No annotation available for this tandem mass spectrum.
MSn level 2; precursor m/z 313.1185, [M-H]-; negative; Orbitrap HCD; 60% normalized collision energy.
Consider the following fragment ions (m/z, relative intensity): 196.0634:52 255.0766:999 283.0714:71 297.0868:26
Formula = C17H18N2O4
Name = DMCM
Smiles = c1nc(C(=O)OC)c(CC)c2c1[nH]c1cc(OC)c(OC)cc12
